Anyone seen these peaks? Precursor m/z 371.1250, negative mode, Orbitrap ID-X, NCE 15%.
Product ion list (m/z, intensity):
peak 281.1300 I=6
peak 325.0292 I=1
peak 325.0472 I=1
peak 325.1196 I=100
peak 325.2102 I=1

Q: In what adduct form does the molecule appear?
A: [M+HCOO]-
Q: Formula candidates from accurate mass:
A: C9H20FN6O4P (+0.1 ppm), C18H18N2O4 (+0.4 ppm), C10H20ClFN6O3 (-0.5 ppm), C13H19ClN6O2 (+3.1 ppm); 25 CHNOPSFCl formulas within 5 ppm
Q: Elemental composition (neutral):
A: C18H18N2O4
Q: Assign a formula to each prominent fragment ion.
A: 325.1196 C18H17N2O4-, 281.1300 C17H17N2O2-
Q: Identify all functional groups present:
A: carboxylic acid, amide, methoxy, benzene ring, pyridine
Q: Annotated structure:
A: COc1ccc(C(NC(=O)c2cc(C(=O)O)ccn2)C2CC2)cc1
